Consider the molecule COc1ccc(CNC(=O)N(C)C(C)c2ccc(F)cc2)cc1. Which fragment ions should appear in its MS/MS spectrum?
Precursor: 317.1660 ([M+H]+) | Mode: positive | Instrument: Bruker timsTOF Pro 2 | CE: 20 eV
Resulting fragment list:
[
121.0652 <51> C8H9O+
123.0610 <100> C8H8F+
152.0873 <8> C9H11FN+
209.1091 <4> C11H14FN2O+
317.1666 <3> C18H22FN2O2+
]
CCS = 175.4
